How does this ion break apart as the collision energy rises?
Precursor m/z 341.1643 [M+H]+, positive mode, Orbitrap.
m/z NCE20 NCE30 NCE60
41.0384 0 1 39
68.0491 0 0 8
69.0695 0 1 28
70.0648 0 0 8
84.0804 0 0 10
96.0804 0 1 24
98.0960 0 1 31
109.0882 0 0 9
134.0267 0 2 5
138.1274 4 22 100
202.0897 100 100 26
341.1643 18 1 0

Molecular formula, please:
C15H24N4O3S
SMILES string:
COc1nccnc1N(C)CC1CCN(S(=O)(=O)C2CC2)CC1
